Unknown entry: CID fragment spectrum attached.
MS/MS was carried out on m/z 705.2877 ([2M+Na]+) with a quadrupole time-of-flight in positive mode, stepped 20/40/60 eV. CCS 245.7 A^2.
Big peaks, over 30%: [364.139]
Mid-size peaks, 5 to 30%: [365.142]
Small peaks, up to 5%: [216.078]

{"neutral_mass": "341.1488", "precursor_ion": "C34H38N10NaO6+", "fragments": "364.139 C17H19N5NaO3+", "formula": "C17H19N5O3", "rdbe": "11", "smiles": "c1(C)cc(CN(C)C(=O)c2cc(C3CC3)nc3c2c(=O)[nH]n3C)no1"}
